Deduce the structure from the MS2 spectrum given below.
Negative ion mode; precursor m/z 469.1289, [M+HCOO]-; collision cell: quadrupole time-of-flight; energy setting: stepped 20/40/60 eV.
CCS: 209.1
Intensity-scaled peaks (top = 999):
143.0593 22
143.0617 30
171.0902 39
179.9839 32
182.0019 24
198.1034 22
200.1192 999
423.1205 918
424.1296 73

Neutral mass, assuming [M+HCOO]-: 469.1289 - 44.9982 = 424.1307 Da.
Formula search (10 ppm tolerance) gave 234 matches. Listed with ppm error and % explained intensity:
C17H18F2N6O5 +0.1 ppm, 100%
C19H24N2O7S +0.6 ppm, 100%
C22H21ClN4O3 +1.1 ppm, 100%
Candidates C22H21ClN4O3 and C17H18F2N6O5 share identical fragment coverage; final call C22H21ClN4O3 (+1.1 ppm, RDBE 14).
Formulas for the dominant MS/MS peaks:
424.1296 C22H21ClN4O3-, loss of CHO2
423.1205 C22H20ClN4O3-, loss of formic acid from the adduct (CH2O2)
200.1192 C12H14N3-, loss of C11H8ClNO5
179.9839 C8H3ClNO2-, loss of C15H19N3O3
Observed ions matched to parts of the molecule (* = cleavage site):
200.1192 *N1CCC(c2nc3ccccc3[nH]2)CC1
179.9839 *N1C(=O)COc2ccc(Cl)cc21
Taken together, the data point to O=C(CN1C(=O)COc2ccc(Cl)cc21)N1CCC(c2nc3ccccc3[nH]2)CC1 (C22H21ClN4O3).
